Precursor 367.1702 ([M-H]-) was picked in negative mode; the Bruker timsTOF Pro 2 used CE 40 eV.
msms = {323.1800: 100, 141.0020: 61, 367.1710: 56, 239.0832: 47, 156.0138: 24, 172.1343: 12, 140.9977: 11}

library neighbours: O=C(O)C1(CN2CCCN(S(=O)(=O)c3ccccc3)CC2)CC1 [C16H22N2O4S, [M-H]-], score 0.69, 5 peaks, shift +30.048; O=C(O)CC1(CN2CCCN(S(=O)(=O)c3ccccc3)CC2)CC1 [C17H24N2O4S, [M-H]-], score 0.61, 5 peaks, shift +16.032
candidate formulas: C17H26FN4O2P (-0.7 ppm), C18H28N2O4S (+1.4 ppm), C11H22F6N6O (+4.2 ppm); 65 CHNOPSFCl formulas within 10 ppm
formula: C18H28N2O4S
fragments: 323.1800 C17H27N2O2S-; 156.0138 C6H6NO2S-; 141.0020 C6H5O2S-
smiles: CC(C)(CCN1CCCN(S(=O)(=O)c2ccccc2)CC1)CC(=O)O
